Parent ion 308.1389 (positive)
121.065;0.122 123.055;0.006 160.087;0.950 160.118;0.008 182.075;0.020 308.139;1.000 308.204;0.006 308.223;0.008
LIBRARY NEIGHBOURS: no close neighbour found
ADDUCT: [M+H]+
NEUTRAL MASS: 307.1321
CANDIDATE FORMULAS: C10H18F5N3O2 (-1.0 ppm), C18H17N3O2 (-1.5 ppm), C11H22F4NO2P (-2.6 ppm); 15 CHNOPSFCl formulas within 5 ppm
FORMULA: C18H17N3O2
FRAGMENTS: 160.087 C9H10N3+, 121.065 C8H9O+
RDBE: 12
SMILES: c1(NC(=O)Cc2cccc(OC)c2)ccc(-c2ccn[nH]2)cc1
INSTRUMENT: Orbitrap ID-X
COLLISION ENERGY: 20% (normalized)
